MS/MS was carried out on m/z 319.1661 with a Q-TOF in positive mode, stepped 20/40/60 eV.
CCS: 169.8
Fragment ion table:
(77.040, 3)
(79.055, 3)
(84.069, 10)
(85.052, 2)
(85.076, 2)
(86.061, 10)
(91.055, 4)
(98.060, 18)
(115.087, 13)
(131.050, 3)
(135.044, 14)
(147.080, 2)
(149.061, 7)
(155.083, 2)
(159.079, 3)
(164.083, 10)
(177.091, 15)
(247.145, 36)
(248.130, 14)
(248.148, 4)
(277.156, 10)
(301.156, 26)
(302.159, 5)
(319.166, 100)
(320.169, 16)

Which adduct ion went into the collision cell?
[M+H]+
What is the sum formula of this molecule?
C17H22N2O4
In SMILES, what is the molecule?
CC1(C)Cc2cccc(OCC(=O)N3CCNC(=O)CC3)c2O1
